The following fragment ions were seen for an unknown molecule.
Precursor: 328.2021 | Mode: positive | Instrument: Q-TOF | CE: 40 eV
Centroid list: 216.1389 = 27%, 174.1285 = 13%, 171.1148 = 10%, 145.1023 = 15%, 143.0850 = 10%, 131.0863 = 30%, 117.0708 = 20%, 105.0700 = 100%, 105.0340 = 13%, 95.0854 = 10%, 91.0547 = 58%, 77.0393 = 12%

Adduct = [M+H-CH3OH]+
Formula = C20H29N3O3
Rdbe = 8
Smiles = COCC(=O)Nc1cccc(CNC(=O)N2CC3CCCCCCC32)c1
